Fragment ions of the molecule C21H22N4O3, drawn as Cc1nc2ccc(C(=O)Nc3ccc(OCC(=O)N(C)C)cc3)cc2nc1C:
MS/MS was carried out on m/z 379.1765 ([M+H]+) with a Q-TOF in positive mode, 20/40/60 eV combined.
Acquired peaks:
185.072/100% [C11H9N2O+] 379.177/88% [C21H23N4O3+] 157.077/43% [C10H9N2+] 306.124/10% [C18H16N3O2+] 334.119/6% [C19H16N3O3+] 142.053/4% [C9H6N2+] 293.117/4% 130.066/4% [C9H8N+] 276.112/2% [C17H14N3O+]
